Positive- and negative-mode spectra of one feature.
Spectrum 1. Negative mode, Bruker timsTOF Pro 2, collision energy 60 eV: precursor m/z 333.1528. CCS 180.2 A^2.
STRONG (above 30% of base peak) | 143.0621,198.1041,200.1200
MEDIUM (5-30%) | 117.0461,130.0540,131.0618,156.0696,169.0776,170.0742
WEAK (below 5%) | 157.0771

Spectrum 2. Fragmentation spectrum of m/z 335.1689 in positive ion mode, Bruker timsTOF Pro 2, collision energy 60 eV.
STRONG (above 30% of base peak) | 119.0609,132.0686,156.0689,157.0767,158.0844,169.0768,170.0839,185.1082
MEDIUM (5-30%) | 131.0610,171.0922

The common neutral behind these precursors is 334.1601 from 333.1528 as [M-H]-, 334.1616 from 335.1689 as [M+H]+.
Formula	C17H20F2N4O
Fragments	from the [M-H]- precursor, 198.1041 C12H12N3-; 169.0776 C11H9N2-; 156.0696 C10H8N2-; 143.0621 C6H8FN2O-; 130.0540 C8H6N2-
Smiles	c12ccccc1nc(C1CCN(C(=O)NC3CC(F)(F)C3)CC1)[nH]2
